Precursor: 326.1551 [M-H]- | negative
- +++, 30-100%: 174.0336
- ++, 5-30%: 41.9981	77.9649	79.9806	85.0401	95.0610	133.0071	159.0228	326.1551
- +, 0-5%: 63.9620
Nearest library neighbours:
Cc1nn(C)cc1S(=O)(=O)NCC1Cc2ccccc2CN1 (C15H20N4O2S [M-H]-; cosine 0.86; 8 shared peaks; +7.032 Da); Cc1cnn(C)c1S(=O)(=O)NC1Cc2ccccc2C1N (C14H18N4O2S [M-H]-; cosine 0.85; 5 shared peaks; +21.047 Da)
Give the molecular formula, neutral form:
C15H25N3O3S
Fragment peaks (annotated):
174.0336 C5H8N3O2S-; 159.0228 C5H7N2O2S-; 95.0610 C5H7N2-; 77.9649 NO2S-; 41.9981 CNO-
What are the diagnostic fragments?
41.9981 = cyanate
Structure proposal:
Cn1cc(S(=O)(=O)NC(=O)CC2CCC(C)(C)CC2)c(C)n1
Instrument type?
Orbitrap ID-X
Which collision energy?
NCE 60%
